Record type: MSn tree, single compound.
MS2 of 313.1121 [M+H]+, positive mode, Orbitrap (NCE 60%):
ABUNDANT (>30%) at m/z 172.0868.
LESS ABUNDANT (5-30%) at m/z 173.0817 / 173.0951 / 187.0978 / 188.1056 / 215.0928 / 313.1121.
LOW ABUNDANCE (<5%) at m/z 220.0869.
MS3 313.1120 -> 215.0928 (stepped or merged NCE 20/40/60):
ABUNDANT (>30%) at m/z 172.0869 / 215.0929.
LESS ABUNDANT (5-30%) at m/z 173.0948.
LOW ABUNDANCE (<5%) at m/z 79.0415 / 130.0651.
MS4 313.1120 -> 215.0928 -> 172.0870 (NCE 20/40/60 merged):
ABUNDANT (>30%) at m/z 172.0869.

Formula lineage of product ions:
C16H17N4OS+ -(C5H6S)-> C11H11N4O+ -(CHNO)-> C10H10N3+
1. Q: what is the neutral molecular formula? C16H16N4OS
2. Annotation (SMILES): Cn1nc(-c2ccncc2)cc1CNC(=O)Cc1cccs1
